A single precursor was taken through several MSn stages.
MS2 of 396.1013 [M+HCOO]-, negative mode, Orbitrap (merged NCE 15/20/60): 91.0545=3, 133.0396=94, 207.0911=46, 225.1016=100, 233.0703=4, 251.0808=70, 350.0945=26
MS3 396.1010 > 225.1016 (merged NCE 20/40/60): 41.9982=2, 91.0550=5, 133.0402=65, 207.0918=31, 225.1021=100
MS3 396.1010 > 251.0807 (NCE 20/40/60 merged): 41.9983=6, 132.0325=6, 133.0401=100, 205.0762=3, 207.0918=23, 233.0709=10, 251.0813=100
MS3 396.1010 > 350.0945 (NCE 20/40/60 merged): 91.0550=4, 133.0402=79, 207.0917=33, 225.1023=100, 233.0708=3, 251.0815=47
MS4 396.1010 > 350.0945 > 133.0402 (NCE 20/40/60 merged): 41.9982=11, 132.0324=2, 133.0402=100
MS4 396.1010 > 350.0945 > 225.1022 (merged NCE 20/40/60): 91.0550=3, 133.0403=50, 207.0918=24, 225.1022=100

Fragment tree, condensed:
C20H18N3O4S- -(C6H5NO3S)-> C14H13N2O-
C20H18N3O4S- -(C5H7NO2S)-> C15H11N2O2-
C20H18N3O4S- -(CH2O2)-> C19H16N3O2S- -(C12H11NOS)-> C7H5N2O-
C20H18N3O4S- -(CH2O2)-> C19H16N3O2S- -(C5H3NOS)-> C14H13N2O-
formula	C19H17N3O2S
smiles	Cc1ccccc1C(=O)Nc1ccccc1NC(=O)Nc1cccs1
